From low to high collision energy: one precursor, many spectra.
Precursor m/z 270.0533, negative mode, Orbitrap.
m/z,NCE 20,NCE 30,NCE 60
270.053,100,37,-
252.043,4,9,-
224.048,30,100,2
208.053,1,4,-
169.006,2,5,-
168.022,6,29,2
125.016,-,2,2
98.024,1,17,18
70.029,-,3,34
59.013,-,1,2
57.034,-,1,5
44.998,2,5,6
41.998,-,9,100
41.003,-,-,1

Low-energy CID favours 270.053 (C12H13ClNO4-), whereas high-energy CID favours 41.998 (CNO-).
1. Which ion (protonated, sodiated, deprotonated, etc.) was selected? [M-H]-
2. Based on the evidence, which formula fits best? C12H14ClNO4
3. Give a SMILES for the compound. Cc1ccc(C(=O)NCC(C)(O)C(=O)O)cc1Cl
